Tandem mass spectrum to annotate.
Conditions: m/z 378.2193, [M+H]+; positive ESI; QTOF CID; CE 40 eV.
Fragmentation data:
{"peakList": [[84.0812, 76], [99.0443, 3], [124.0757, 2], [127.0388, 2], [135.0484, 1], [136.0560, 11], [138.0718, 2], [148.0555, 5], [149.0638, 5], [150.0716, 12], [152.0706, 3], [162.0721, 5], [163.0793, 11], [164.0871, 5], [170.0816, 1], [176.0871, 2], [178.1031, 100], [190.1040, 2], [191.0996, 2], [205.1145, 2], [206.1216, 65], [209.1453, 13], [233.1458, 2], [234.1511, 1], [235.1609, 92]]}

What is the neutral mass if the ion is [M+H]+? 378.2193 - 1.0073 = 377.2120 Da.
44 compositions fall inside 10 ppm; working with C20H28FN3O3 (+1.5 ppm; RDBE 8).
Sub-formulas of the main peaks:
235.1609 C14H20FN2+, loss of C6H9NO3
209.1453 C12H18FN2+, loss of C8H11NO3
206.1216 C12H15FN2+, loss of C8H14NO3
178.1031 C11H13FN+, loss of C9H16N2O3
84.0812 C5H10N+, loss of C15H19FN2O3
These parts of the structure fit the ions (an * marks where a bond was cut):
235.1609 *C(C)c1cc(F)ccc1N1CCN(CC)CC1
209.1453 *c1cc(F)ccc1N1CCN(CC)CC1
206.1216 *c1cc(F)ccc1N1CCN(CC)CC1
Spectrum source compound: CCN1CCN(c2ccc(F)cc2C(C)NC(=O)C2(C(=O)O)CCC2)CC1, C20H28FN3O3.
